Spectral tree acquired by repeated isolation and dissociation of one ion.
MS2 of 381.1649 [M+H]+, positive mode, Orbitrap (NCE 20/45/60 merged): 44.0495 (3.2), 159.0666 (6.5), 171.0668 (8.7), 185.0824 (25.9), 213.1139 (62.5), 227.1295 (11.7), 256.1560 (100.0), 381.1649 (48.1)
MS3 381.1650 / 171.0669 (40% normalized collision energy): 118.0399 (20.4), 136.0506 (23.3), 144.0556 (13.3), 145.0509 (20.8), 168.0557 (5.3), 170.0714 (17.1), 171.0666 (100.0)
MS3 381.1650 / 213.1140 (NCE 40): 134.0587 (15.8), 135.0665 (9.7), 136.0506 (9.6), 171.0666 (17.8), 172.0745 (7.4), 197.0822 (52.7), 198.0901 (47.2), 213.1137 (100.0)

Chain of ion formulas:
C17H20F3N6O+, minus C8H13F3N2O gives C9H7N4+
C17H20F3N6O+, minus C5H7F3N2O gives C12H13N4+
{"formula": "C17H19F3N6O", "smiles": "CCC1CN(C(=O)NCC(F)(F)F)CC1c1cnc2cnc3[nH]ccc3n12", "name": "Upadacitinib"}
